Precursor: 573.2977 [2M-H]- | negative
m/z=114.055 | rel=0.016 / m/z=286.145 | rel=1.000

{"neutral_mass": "287.1521", "formula": "C17H21NO3", "fragments": "286.145 C17H20NO3-", "smiles": "O=C(O)C1CCN(C(=O)Cc2ccc3c(c2)CCCC3)C1", "instrument": "Bruker timsTOF Pro 2", "collision_energy": "20 eV", "ccs": "233.7"}
